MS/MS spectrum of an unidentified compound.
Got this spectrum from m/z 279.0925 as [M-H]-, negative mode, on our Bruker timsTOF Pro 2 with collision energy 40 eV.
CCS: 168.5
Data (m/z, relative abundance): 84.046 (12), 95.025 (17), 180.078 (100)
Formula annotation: C12H16N4O2S. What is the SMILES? O=C(CCN1CCCC1=O)Nc1nc(C2CC2)ns1.
